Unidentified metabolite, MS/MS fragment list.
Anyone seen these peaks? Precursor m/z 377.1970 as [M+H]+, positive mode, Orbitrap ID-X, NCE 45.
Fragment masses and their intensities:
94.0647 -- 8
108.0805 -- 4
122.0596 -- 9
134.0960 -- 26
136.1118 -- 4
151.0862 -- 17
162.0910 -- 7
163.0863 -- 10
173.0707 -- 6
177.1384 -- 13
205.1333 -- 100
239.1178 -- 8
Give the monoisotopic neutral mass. 376.1899. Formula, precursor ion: C22H25N4O2+. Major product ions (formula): 205.1333 C12H17N2O+; 177.1384 C11H17N2+; 163.0863 C9H11N2O+; 151.0862 C8H11N2O+; 122.0596 C7H8NO+. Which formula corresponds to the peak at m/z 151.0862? C8H11N2O+. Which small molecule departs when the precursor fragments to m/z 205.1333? C10H8N2O. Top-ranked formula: C22H24N4O2. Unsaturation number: 13. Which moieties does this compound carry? tertiary amine; benzene ring; pyridine; piperidine. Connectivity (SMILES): Cn1ccc(CN2CCC(n3nc(-c4ccccc4)ccc3=O)CC2)cc1=O.
